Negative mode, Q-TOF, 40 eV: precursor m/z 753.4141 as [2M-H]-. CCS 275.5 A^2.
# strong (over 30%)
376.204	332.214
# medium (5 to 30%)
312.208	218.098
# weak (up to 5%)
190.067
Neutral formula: C20H28FN3O3
What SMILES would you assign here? CCN1CCN(c2ccc(F)cc2C(C)NC(=O)C2(C(=O)O)CCC2)CC1
